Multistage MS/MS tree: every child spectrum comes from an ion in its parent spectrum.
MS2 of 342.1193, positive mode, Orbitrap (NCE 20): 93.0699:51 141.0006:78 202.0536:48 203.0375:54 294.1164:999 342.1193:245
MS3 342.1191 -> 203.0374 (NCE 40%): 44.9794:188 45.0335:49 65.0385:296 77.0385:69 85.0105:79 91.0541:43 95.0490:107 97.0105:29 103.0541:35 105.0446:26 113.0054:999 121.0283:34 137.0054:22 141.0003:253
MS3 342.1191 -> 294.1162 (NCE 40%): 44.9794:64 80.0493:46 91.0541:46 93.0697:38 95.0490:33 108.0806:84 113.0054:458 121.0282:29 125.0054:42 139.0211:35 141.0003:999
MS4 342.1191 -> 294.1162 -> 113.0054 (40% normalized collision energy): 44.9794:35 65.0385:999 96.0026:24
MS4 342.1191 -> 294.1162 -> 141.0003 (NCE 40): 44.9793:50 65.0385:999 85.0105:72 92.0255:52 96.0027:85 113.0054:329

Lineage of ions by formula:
C16H24NO3S2+ -(CH4S)-> C15H20NO3S+ -(C10H15NO2)-> C5H5OS+
C16H24NO3S2+ -(CH4S)-> C15H20NO3S+ -(C9H15NO)-> C6H5O2S+
By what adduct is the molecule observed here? [M+H]+. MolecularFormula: C16H23NO3S2. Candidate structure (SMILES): O(CC)c1ccccc1S(=O)(=O)N1C2CCC1CC(SC)C2.
